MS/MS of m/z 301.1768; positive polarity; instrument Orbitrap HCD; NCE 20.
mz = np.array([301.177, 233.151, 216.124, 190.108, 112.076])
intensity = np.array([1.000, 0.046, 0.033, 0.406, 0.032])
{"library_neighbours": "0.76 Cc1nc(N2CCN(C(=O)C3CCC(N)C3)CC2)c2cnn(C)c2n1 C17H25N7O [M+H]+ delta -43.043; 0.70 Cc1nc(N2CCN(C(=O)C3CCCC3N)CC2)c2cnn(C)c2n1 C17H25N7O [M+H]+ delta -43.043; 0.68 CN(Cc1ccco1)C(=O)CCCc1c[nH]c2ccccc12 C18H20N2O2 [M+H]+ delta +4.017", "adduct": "[M+H]+", "formula": "C15H20N6O", "fragments": "233.151 C11H17N6+, 216.124 C11H14N5+, 190.108 C9H12N5+", "smiles": "O=C(NCCn1ncc2c(N3CCCC3)ncnc21)C1CC1"}
